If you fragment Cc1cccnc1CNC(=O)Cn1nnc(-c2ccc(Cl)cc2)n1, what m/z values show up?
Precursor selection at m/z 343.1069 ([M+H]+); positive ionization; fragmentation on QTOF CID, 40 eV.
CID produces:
77.0388	0.06
79.0542	0.08
106.0654	1.00
121.0760	0.03
133.0763	0.10
138.0110	0.06
138.9948	0.03
149.0714	0.09
160.0869	0.03
165.0213	0.03
Collision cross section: 184.7
